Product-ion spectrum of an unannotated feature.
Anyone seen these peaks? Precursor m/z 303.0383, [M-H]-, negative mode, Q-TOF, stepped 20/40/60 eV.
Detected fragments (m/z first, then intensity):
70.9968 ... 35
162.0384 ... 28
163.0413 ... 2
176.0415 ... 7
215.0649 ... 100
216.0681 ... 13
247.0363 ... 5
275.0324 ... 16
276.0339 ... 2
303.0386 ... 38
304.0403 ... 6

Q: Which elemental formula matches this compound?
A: C13H12N4OS2
Q: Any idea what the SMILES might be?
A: Cc1cc(C)c2nc(NC(=O)c3snnc3C)sc2c1
